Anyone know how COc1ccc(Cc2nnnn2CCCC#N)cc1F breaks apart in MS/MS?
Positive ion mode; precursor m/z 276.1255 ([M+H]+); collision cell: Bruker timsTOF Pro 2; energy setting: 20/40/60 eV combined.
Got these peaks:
<peaks>
276.126 ... 100 C13H15FN5O+
248.120 ... 5
209.084 ... 19 C9H10FN4O+
166.067 ... 2
149.051 ... 4
139.056 ... 63 C8H8FO+
127.056 ... 4 C7H8FO+
125.039 ... 2 C7H6FO+
122.072 ... 32
112.032 ... 6
109.045 ... 9 C7H6F+
105.034 ... 3 C7H5O+
96.037 ... 5 C6H5F+
83.029 ... 2 C5H4F+
77.039 ... 8 C6H5+
68.050 ... 2 C4H6N+
</peaks>
Collision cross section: 161.8
